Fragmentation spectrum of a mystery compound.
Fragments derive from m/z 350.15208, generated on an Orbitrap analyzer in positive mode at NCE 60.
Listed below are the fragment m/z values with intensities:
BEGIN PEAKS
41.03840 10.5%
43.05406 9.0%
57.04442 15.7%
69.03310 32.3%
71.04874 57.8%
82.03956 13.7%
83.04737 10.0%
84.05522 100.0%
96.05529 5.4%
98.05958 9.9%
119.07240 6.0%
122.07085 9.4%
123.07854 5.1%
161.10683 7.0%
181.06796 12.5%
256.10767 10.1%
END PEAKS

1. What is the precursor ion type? [M+H]+
2. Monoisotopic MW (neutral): 349.1460
3. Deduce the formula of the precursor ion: C17H24N3O3S+
4. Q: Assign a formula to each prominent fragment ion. 181.06796 C10H13OS+; 122.07085 C6H8N3+; 84.05522 C3H6N3+; 83.04737 C3H5N3+; 82.03956 C3H4N3+; 71.04874 C4H7O+; 69.03310 C4H5O+; 41.03840 C3H5+
5. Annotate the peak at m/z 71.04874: C4H7O+
6. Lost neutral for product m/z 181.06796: C7H11N3O2
7. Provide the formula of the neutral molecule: C17H23N3O3S
8. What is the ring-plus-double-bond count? 8
9. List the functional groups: aniline nitrogen, sulfonamide, benzene ring, pyrazole
10. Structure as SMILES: CC(C)(C)c1ccc(S(=O)(=O)Nc2cnn(C3CCOC3)c2)cc1
